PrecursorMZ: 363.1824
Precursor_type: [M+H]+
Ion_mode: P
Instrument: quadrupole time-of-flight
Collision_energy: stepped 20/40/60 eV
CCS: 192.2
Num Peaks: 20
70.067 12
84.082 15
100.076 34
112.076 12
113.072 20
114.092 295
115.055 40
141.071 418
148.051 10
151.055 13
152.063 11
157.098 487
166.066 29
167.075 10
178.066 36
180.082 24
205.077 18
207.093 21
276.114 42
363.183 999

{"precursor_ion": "C21H23N4O2+", "fragments": "276.114 C17H14N3O+; 178.066 C13H8N+; 141.071 C11H9+; 114.092 C6H12NO+; 100.076 C5H10NO+", "formula": "C21H22N4O2", "rdbe": "13", "smiles": "N#Cc1nc(Cc2cccc3ccccc23)oc1NCCN1CCOCC1"}
